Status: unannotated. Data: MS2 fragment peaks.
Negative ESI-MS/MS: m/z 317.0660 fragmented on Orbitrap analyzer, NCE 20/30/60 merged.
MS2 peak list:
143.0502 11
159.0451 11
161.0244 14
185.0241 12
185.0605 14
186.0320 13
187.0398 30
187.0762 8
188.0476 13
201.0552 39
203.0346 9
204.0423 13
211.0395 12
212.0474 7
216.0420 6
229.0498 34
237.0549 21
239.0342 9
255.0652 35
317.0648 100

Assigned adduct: [M-H]-. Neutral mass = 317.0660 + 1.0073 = 318.0733 Da.
Of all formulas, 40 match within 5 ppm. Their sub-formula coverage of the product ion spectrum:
C10H15N4O6P +1.1 ppm, 100%
C16H14O7 -2.1 ppm, 100%
C9H11FN6O6 +2.7 ppm, 100%
Equal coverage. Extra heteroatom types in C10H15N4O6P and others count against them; C16H14O7 stands (-2.1 ppm, RDBE 10).
How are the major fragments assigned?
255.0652 C15H11O4-, loss of CH2O3
237.0549 C15H9O3-, loss of CH4O4
229.0498 C13H9O4-, loss of C3H4O3
201.0552 C12H9O3-, loss of C4H4O4
187.0398 C11H7O3-, loss of C5H6O4
Fragmentation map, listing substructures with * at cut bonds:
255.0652 *CC1CC23OC2(C(=O)c2c(*)cccc2C3=O)C(C)O1
229.0498 *CC12OC1(C(*)C)C(=O)c1c(O)cccc1C2=O
NP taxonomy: Polyketides; Naphthalenes; Naphthoquinones
Where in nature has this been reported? Streptomyces rosa, Streptomyces hebeiensis
This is Nanaomycin E (C16H14O7): CC1OC(CC(=O)O)CC23OC12C(=O)c1c(O)cccc1C3=O
